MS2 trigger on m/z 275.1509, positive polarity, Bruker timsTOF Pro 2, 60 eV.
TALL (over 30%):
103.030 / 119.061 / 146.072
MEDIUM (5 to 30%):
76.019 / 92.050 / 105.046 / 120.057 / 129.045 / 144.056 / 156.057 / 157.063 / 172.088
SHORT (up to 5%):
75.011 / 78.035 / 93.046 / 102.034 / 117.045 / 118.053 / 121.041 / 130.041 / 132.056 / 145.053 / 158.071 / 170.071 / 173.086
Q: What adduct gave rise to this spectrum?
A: [M+H]+
Q: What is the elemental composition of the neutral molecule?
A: C14H18N4O2
Q: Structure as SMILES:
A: COCCC(=O)N1CCN(c2cc(C#N)ccn2)CC1
